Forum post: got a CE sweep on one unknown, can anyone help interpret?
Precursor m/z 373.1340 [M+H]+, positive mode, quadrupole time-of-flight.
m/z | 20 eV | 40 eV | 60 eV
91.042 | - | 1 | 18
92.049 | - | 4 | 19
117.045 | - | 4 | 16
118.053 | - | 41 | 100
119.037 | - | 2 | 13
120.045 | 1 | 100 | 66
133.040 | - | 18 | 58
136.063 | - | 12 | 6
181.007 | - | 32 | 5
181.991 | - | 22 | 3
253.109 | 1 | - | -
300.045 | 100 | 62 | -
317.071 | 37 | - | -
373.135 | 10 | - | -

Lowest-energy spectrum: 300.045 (C14H10N3O3S+) on top. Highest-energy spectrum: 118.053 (C7H6N2+) on top.
{"formula": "C18H20N4O3S", "smiles": "CC(C)(C)NC(=O)c1ccc(NS(=O)(=O)c2c[nH]c3ncccc23)cc1"}
